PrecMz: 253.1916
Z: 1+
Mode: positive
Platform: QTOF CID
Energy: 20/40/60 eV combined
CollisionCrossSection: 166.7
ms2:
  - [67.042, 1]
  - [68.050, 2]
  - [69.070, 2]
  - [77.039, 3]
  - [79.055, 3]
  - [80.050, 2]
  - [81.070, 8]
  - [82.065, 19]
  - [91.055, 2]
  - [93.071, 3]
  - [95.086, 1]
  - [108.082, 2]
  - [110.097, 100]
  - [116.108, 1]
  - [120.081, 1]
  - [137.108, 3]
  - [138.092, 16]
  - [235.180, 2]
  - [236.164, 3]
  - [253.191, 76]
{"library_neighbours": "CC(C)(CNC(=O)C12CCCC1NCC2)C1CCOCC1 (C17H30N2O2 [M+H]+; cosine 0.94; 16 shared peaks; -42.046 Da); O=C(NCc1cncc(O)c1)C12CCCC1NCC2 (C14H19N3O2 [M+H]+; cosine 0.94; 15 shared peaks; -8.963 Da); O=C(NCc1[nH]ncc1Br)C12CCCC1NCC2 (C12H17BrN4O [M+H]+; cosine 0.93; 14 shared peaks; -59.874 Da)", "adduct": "[M+H]+", "candidate_formulas": "C7H24N8S (-0.6 ppm), C14H24N2O2 (+2.2 ppm), C11H25FN2O3 (-2.4 ppm), C9H25ClN6 (+5.6 ppm), C7H21FN8O (+8.3 ppm)", "formula": "C14H24N2O2", "smiles": "O=C(NC1CC(CCO)C1)C12CCCC1NCC2"}
